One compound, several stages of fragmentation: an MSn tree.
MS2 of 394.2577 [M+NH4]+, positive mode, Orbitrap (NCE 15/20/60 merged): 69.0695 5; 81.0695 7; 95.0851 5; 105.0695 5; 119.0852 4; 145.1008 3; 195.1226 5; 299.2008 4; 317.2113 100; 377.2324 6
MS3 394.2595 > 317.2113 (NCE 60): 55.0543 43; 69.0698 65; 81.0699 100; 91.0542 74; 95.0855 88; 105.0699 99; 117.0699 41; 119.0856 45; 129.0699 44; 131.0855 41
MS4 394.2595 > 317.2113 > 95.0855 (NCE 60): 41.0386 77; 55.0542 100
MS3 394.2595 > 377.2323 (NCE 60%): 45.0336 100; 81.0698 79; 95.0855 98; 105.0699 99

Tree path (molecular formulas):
C22H36NO5+ -(C2H7NO2)-> C20H29O3+ -(C13H18O3)-> C7H11+
C22H36NO5+ -(H3N)-> C22H33O5+
FORMULA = C22H32O5
SMILES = CC(=O)OCC(=CC(=O)O)CCC1C(C=O)=CCC2C(C)(C)CCCC12C
